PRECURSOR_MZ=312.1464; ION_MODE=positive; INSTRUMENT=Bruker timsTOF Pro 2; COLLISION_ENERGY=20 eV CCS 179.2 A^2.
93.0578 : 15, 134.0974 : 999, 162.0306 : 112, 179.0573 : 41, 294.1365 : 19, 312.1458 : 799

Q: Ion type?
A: [M+H]+
Q: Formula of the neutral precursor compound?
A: C16H17N5O2
Q: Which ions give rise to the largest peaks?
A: 179.0573 C7H7N4O2+; 162.0306 C7H4N3O2+; 134.0974 C9H12N+
Q: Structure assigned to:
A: 3-oxo-N-[1-(pyridin-2-yl)butyl]-2H,3H-[1,2,4]triazolo[4,3-a]pyridine-6-carboxamide
Q: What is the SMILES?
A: CCCC(NC(=O)c1ccc2n[nH]c(=O)n2c1)c1ccccn1
